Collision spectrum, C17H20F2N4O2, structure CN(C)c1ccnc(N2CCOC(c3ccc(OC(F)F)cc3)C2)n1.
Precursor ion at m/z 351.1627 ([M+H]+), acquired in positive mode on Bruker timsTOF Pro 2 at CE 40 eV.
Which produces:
mz	RA
122.0721	13
163.0983	20
165.1142	100
305.1209	12
306.1262	6
307.1361	11
333.1521	6
351.1629	31
